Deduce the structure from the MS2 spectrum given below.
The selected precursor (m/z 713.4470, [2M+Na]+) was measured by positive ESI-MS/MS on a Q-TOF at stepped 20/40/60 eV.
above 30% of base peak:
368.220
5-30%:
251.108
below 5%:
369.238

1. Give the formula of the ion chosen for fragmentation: C42H62N2NaO6+
2. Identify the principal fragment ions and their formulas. 368.220 C21H31NNaO3+
3. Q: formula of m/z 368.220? C21H31NNaO3+
4. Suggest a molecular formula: C21H31NO3
5. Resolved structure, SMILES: COC1(C(=O)N2CCCC(CCCc3ccccc3)C2)CCOCC1
